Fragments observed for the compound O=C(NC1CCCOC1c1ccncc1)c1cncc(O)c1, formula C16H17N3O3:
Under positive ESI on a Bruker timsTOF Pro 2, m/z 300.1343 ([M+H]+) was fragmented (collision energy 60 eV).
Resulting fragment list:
79.0416 / 4
80.0496 / 9
106.0655 / 29
134.0605 / 100
162.0919 / 3
CCS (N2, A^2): 173.8
